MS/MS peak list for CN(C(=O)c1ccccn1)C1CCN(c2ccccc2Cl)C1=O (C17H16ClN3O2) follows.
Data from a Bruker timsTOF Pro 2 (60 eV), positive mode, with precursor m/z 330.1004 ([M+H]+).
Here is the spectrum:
+++ [30-100%]: 78.0354 140.0272 | ++ [5-30%]: 77.0398 105.0580 106.0298 | + [0-5%]: 104.0504 130.0661 131.0730
